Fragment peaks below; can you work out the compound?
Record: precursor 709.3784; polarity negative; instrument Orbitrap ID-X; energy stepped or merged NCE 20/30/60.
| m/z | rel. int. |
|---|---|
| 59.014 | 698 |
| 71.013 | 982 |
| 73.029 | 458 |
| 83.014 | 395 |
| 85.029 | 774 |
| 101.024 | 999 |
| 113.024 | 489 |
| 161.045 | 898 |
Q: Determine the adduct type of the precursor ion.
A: [M+HCOO]-
Q: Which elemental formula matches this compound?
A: C36H56O11
Q: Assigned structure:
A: C=C(C)CCC(=O)C(C)(O)C1C(O)CC2(C)C3CC=C4C(CC(O)C(OC5OC(CO)C(O)C(O)C5O)C4(C)C)C3(C)C(=O)CC12C
